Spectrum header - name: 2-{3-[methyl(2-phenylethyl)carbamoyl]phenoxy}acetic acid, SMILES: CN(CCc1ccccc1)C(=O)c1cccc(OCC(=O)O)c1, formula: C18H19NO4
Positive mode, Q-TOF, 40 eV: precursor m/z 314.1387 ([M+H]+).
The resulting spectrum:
[77.0384,0.139] (C6H5+); [79.0541,0.143] (C6H7+); [93.0341,0.080] (C6H5O+); [103.0546,0.142] (C8H7+); [105.0332,0.079] (C7H5O+); [105.0700,1.000] (C8H9+); [109.0287,0.118]; [121.0298,0.069] (C7H5O2+); [151.0398,0.295] (C8H7O3+); [179.0342,0.773] (C9H7O4+).
Ion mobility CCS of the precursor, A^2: 169.7
